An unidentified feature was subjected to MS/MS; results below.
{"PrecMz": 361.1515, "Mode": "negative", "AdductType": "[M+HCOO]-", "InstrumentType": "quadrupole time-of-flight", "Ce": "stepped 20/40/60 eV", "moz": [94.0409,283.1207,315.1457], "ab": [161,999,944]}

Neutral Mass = 316.1535
Precursor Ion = C17H21N4O5-
Fragments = 315.1457 C16H19N4O3-; 283.1207 C15H15N4O2-; 94.0409 C4H4N3-
Neutral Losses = CH2O2 (formic acid from the adduct) to 315.1457
Formula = C16H20N4O3
Rdbe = 9
Groups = amide, methoxy, pyrrolidine, furan, pyrimidine
Smiles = COC1CC(CNC(=O)c2cocc2C)N(c2ccncn2)C1
Name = N-{[(2R,4R)-4-methoxy-1-(pyrimidin-4-yl)pyrrolidin-2-yl]methyl}-4-methylfuran-3-carboxamide
